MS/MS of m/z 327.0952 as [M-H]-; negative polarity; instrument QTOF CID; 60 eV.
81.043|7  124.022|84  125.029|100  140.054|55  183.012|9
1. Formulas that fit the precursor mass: C13H20N4O2S2 (-0.9 ppm), C13H15ClF2N6 (+3.0 ppm), C11H20O11 (+5.8 ppm), C11H19F3N4S2 (+6.6 ppm); 73 CHNOPSFCl formulas within 10 ppm
2. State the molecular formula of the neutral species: C13H20N4O2S2
3. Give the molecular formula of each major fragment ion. 140.054 C7H10NS-, 125.029 C6H7NS-, 124.022 C6H6NS-
4. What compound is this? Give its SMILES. CC(NS(=O)(=O)c1cnn(C)c1)c1nc(C(C)(C)C)cs1
